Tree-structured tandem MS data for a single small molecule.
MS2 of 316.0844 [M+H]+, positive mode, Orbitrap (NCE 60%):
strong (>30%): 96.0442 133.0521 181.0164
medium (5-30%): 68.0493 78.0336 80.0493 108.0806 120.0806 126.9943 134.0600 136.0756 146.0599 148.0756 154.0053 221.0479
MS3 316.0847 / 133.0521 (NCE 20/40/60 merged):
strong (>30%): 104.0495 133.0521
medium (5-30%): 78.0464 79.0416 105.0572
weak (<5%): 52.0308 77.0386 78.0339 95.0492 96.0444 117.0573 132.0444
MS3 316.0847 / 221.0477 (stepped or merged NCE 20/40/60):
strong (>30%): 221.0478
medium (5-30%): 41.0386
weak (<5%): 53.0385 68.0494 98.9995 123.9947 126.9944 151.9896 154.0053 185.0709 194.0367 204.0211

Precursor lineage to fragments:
C16H15ClN3O2+, minus C5H5NO gives C11H10ClN2O+
- Which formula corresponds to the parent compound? C16H14ClN3O2
- What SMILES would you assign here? Clc1ccc2oc(N3CC(COc4cccnc4)C3)nc2c1
